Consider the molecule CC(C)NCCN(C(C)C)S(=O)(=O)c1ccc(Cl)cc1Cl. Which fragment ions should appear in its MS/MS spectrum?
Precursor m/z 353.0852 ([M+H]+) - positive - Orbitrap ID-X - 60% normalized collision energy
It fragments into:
major, > 30 % at m/z 44.0496 86.0964 160.9557 172.9671 208.9230.
moderate, 5–30 % at m/z 72.0808 128.0024 251.9652.
minor, ≤ 5 % at m/z 58.0652 126.9946 162.9715.
